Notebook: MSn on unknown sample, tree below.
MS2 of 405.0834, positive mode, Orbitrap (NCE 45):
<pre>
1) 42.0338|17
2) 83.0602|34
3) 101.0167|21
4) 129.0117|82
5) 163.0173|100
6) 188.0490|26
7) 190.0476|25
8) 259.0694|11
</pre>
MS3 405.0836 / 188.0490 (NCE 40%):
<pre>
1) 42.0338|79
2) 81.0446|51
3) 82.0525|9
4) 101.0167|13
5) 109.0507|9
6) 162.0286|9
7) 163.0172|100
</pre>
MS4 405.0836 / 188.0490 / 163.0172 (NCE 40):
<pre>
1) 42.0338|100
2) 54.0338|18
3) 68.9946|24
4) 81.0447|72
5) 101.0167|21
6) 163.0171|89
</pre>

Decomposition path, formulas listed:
C15H16F3N4O4S+, minus C9H6F3NO2 gives C6H10N3O2S+
Q: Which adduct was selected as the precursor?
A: [M+H]+
Q: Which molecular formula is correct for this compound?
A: C15H15F3N4O4S
Q: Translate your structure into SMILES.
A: Cn1cnc(S(=O)(=O)NC2CCN(c3cccc(OC(F)(F)F)c3)C2=O)c1
